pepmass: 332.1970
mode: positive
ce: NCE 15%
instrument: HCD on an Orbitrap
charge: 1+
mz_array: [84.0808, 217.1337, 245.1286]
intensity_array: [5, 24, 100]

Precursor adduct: [M+H]+. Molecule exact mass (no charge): 331.1896. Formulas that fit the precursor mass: C9H27FN7O3P (+0.1 ppm), C18H25N3O3 (+0.4 ppm), C11H25N9OS (-1.7 ppm), C13H28F3N3OS (-2.4 ppm), C16H30NO4P (-4.6 ppm); 13 CHNOPSFCl formulas within 5 ppm. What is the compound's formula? C18H25N3O3. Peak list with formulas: 245.1286 C14H17N2O2+, 217.1337 C13H17N2O+, 84.0808 C5H10N+. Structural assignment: CC(C(=O)N1CCCCC1C(=O)N1CCOCC1)c1cccnc1.
